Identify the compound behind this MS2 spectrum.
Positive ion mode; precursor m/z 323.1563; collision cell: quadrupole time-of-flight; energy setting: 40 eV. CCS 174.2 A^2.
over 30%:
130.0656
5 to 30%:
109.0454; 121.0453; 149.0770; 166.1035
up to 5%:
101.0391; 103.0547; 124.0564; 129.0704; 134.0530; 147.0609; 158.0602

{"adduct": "[M+H]+", "precursor_ion": "C20H20FN2O+", "formula": "C20H19FN2O", "smiles": "O=C(Cc1c[nH]c2ccccc12)NCC1(c2cccc(F)c2)CC1", "name": "N-{[1-(3-fluorophenyl)cyclopropyl]methyl}-2-(1H-indol-3-yl)acetamide"}
